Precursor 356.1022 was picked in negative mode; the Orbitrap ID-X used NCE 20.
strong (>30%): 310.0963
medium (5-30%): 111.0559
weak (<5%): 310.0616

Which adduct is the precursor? [M+HCOO]-. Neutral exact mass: 311.1037. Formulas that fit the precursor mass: C7H17F4N5O2S (+0.3 ppm), C13H10FN9 (-1.0 ppm), C14H18ClN3O3 (+1.1 ppm), C15H13F4N3 (-1.8 ppm); 20 CHNOPSFCl formulas within 5 ppm. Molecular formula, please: C14H18ClN3O3. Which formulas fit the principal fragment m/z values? 310.0963 C14H17ClN3O3-; 111.0559 C5H7N2O-. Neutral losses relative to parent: CH2O2 (formic acid from the adduct) to 310.0963. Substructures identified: urea; carbamate; benzene ring; piperazine; aryl chloride. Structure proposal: CCOC(=O)N1CCN(C(=O)Nc2cccc(Cl)c2)CC1. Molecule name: ethyl 4-[(3-chlorophenyl)carbamoyl]piperazine-1-carboxylate.
